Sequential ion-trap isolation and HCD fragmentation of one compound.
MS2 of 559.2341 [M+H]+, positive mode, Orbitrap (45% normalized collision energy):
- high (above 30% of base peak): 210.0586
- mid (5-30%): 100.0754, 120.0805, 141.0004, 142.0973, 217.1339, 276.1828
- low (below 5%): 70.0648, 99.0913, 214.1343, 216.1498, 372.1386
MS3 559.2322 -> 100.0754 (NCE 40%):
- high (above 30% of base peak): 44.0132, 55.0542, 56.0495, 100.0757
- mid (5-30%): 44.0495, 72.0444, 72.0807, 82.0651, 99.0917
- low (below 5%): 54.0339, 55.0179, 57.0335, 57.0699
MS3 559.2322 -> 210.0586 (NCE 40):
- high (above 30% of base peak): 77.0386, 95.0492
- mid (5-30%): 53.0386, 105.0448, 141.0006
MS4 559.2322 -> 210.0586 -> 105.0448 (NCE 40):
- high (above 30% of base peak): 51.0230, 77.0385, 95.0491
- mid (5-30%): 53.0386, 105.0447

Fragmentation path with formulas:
C26H35N6O6S+ -(C21H25N5O5S)-> C5H10NO+
C26H35N6O6S+ -(C16H23N5O4)-> C10H12NO2S+
FORMULA	C26H34N6O6S
SMILES	NC(N)=NCCCCC(=O)Nc1ccc(CC(NC(=O)C2CCCN2S(=O)(=O)c2ccccc2)C(=O)O)cc1
